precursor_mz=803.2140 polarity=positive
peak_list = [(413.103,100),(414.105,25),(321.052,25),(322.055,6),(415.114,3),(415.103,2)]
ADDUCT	[2M+Na]+
NEUTRAL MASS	390.1128
FORMULA	C21H15FN4O3
RDBE	16
SMILES	O=C(Nc1ncccc1OCc1ccncc1)c1cc(-c2ccccc2F)on1
NAME	5-(2-fluorophenyl)-N-{3-[(pyridin-4-yl)methoxy]pyridin-2-yl}-1,2-oxazole-3-carboxamide
INSTRUMENT	Bruker timsTOF Pro 2
COLLISION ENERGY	stepped 20/40/60 eV
